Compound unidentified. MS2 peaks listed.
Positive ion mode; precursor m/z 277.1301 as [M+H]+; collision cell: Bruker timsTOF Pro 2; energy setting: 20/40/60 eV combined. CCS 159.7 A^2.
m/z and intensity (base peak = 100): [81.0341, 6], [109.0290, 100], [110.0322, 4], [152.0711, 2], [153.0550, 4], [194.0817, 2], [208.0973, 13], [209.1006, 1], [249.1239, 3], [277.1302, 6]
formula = C13H16N4O3
smiles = Cc1cc(C(=O)N2CCOC(Cn3ccnn3)C2)co1
